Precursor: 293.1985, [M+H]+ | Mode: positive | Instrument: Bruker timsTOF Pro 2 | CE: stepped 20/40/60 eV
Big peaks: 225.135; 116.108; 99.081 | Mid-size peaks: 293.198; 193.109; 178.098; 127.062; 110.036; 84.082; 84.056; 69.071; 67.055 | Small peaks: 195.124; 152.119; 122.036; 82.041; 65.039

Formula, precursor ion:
C15H25N4O2+
Note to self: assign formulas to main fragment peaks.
225.135 C10H17N4O2+; 178.098 C9H12N3O+; 127.062 C4H7N4O+; 116.108 C6H14NO+; 110.036 C4H4N3O+; 99.081 C6H11O+; 84.082 C5H10N+; 67.055 C5H7+
Composition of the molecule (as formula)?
C15H24N4O2
Inferred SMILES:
C1CC1C(C)n1cc(NC(=O)NC2(COC)CCC2)cn1
